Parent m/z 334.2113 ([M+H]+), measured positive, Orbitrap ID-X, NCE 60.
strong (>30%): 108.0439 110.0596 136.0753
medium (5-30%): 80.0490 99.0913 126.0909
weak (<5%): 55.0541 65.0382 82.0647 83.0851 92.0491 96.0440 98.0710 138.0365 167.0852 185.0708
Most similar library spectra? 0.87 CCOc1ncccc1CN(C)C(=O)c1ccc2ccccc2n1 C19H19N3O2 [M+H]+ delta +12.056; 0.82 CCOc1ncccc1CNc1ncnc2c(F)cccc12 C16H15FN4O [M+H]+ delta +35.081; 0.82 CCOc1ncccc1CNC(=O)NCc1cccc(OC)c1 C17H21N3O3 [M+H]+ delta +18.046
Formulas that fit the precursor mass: C12H28N7O2P (-0.6 ppm), C11H24FN9O2 (+1.0 ppm), C16H29F2N3S (-3.0 ppm), C18H27N3O3 (-3.7 ppm), C16H26F3N3O (+3.7 ppm); 9 CHNOPSFCl formulas within 5 ppm
What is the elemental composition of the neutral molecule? C18H27N3O3
Interpreted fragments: 136.0753 C8H10NO+; 110.0596 C6H8NO+; 108.0439 C6H6NO+
What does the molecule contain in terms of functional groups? amide, pyridine, piperidine
Please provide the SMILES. CCOc1ncccc1CN(C)C(=O)CC1CCN(C(C)=O)CC1
What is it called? 2-(1-ACETYLPIPERIDIN-4-YL)-N-[(2-ETHOXYPYRIDIN-3-YL)METHYL]-N-METHYLACETAMIDE
